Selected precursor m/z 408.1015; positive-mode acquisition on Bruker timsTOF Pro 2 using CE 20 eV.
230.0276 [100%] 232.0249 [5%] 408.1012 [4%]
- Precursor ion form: [M+H]+
- Theoretical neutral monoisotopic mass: 407.0940
- Proposed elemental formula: C21H17N3O4S
- What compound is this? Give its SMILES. NC(=O)C1CN(C(=O)c2cccc(NC(=O)c3cccs3)c2)c2ccccc2O1
